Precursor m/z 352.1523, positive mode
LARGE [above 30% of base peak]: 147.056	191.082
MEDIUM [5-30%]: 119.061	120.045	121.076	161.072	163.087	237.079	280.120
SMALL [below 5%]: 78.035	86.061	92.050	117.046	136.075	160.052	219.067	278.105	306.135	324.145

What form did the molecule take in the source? [M+H]+. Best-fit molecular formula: C17H17N7O2. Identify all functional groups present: amide, benzene ring, pyridine, morpholine. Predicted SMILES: O=C(Nc1cccc(-n2cnnn2)c1)c1ccc(N2CCOCC2)nc1. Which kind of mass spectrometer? Bruker timsTOF Pro 2. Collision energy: 40 eV. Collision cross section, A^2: 177.7.
